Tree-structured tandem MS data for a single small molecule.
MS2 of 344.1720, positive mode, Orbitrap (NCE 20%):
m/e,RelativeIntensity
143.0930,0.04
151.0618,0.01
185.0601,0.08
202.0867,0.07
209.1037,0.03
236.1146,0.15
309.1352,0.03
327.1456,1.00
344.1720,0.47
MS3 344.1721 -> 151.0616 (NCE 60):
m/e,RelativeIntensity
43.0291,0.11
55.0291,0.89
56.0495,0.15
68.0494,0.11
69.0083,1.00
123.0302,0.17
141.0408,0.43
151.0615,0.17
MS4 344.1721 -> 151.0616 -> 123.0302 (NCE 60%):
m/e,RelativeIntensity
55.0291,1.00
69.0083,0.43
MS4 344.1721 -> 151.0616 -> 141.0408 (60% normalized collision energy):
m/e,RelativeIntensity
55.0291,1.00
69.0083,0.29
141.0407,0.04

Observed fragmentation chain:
C17H22N5O3+ -(C11H15NO2)-> C6H7N4O+ -(C2H4)-> C4H3N4O+
{"adduct": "[M+H]+", "formula": "C17H21N5O3", "smiles": "COc1ccc(C2C(C(N)=O)=C(C)Nc3nc(CCCO)nn32)cc1", "name": "2-(3-Hydroxypropyl)-7-(4-methoxyphenyl)-5-methyl-4,7-dihydro-[1,2,4]triazolo[1,5-a]pyrimidine-6-carboxamide"}
